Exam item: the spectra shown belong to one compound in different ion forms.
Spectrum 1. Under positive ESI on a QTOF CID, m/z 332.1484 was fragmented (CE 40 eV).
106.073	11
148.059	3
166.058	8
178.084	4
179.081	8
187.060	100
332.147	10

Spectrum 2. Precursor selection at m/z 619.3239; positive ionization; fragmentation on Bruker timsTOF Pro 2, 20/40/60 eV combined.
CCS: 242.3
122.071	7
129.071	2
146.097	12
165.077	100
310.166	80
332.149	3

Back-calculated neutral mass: 309.1592 from 332.1484 as [M+Na]+; 309.1583 from 619.3239 as [2M+H]+.
Q: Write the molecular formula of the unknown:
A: C17H19N5O
Q: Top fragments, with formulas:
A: from the [M+Na]+ precursor, 187.060 C7H8N4NaO+; 148.059 C4H7N5Na+
Q: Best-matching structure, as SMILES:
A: c1cccc(C2=CCN(C(=O)NCc3nnc4n3CCC4)C2)c1
